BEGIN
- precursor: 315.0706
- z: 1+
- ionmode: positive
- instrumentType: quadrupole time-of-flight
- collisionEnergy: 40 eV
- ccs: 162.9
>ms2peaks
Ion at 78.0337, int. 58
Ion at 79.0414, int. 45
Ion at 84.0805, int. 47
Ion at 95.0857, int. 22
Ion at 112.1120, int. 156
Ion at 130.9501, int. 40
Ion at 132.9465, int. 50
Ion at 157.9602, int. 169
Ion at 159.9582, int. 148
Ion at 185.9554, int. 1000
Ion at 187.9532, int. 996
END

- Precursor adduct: [M+H]+
- Which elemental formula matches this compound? C13H19BrN2O2
- Any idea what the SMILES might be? CC(O)C1CCCCN1C(=O)c1cc(Br)cn1C
